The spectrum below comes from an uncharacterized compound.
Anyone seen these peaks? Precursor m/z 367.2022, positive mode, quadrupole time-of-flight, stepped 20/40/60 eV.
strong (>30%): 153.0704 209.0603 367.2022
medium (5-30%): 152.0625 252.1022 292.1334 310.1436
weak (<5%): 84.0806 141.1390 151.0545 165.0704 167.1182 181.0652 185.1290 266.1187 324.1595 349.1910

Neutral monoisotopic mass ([M+H]+): 367.2022 - 1.0073 = 366.1949 Da
51 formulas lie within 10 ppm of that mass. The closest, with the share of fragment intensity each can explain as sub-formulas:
C15H26N8OS -0.3 ppm, 80%
C13H28FN6O3P +1.3 ppm, 80%
C22H26N2O3 +1.6 ppm, 100%
C17H27ClN6O +3.9 ppm, 60%
C22H26N2O3 was retained as the molecular formula: +1.6 ppm, RDBE 11, best fragment agreement.
Observed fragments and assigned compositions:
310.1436 C19H20NO3+, loss of C3H7N
292.1334 C19H18NO2+, loss of C3H9NO
209.0603 C14H9O2+, loss of C8H18N2O
153.0704 C12H9+, loss of C10H18N2O3
152.0625 C12H8+, loss of C10H19N2O3
For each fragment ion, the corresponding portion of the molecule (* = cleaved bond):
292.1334 *CCN(CC(*)C)C(=O)c1oc2c(ccc3ccccc32)c1C
209.0603 *C(=O)c1oc2c(ccc3ccccc32)c1C
The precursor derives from 1-(2-methyl-4-{3-methylnaphtho[1,2-b]furan-2-carbonyl}piperazin-1-yl)propan-2-ol (C22H26N2O3), SMILES Cc1c(C(=O)N2CCN(CC(C)O)C(C)C2)oc2c1ccc1ccccc12.
